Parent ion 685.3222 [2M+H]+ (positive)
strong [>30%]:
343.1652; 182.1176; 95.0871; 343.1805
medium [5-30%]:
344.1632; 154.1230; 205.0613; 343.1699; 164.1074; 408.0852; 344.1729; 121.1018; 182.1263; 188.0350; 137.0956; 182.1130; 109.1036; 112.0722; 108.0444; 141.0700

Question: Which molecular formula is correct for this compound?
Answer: C19H22N2O4
Question: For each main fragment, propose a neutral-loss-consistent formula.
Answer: 343.1652 C19H23N2O4+; 205.0613 C10H9N2O3+; 188.0350 C10H6NO3+; 182.1176 C10H16NO2+; 164.1074 C10H14NO+; 154.1230 C9H16NO+; 121.1018 C9H13+; 95.0871 C7H11+
Question: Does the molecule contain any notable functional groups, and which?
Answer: amide, phenol, benzene ring, piperidine
Question: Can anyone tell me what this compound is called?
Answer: 3-{3-[4-(oxolan-3-yl)piperidine-1-carbonyl]-1,2-oxazol-5-yl}phenol
Question: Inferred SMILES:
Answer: O=C(c1cc(-c2cccc(O)c2)on1)N1CCC(C2CCOC2)CC1
Question: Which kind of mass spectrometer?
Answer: Bruker timsTOF Pro 2
Question: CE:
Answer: 60 eV
Question: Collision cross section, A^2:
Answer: 257.9
